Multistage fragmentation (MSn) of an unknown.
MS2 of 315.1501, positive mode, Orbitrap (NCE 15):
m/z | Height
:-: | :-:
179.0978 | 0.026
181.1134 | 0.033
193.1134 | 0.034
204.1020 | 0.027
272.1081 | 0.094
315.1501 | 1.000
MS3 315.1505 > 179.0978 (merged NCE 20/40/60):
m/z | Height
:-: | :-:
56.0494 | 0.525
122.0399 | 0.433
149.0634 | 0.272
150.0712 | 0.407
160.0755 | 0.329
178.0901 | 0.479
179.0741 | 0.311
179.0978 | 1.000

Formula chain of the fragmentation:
C18H20FN2O2+ -(C8H8O2)-> C10H12FN2+
So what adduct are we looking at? [M+H]+. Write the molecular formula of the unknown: C18H19FN2O2. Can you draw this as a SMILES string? O=C(COc1ccccc1)N1CCN(c2ccccc2F)CC1.
